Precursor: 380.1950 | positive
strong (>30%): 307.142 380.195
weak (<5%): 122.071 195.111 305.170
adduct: [M+Na]+
neutral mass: 357.2052
candidate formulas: C20H27N3O3 (+1.5 ppm), C18H26F3N3O (+8.3 ppm), C15H25F2N7O (-8.6 ppm); 41 CHNOPSFCl formulas within 10 ppm
formula: C20H27N3O3
fragments: 307.142 C17H20N2NaO2+
smiles: CNC(=O)CC1(O)CCCN(C(=O)CCc2cn(C)c3ccccc23)C1
instrument: Bruker timsTOF Pro 2
collision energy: 40 eV
ccs: 179.5
